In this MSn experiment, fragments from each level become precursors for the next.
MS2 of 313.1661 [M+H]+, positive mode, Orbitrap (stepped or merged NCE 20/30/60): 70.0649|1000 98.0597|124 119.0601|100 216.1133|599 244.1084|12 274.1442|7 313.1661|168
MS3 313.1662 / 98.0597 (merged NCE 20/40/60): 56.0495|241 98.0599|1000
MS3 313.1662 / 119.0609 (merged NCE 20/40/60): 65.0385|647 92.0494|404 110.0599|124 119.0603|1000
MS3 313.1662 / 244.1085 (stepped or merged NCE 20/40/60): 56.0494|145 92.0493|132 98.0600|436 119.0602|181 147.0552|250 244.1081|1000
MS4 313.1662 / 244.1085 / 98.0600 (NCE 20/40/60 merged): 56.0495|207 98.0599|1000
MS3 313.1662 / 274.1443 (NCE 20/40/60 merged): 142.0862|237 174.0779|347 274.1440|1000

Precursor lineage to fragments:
C17H21N4O2+, minus C12H13N3O gives C5H8NO+
C17H21N4O2+, minus C10H14N2O2 gives C7H7N2+
C17H21N4O2+, minus C4H7N gives C13H14N3O2+, minus C8H6N2O gives C5H8NO+
C17H21N4O2+, minus C3H3 gives C14H18N4O2+
Formula	C17H20N4O2
Smiles	CCc1cc(=O)nc(-c2cccc(NC(=O)C3CCCN3)c2)[nH]1
